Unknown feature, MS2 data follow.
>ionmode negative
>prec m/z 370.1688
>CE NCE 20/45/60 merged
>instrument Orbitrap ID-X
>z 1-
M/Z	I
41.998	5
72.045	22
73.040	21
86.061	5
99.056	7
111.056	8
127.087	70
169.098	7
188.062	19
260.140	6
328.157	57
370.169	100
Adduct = [M-H]-
Formula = C19H22FN5O2
Smiles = CC(=O)NCC(=O)NC1CCN(c2ccc(-c3cccc(F)c3)nn2)CC1
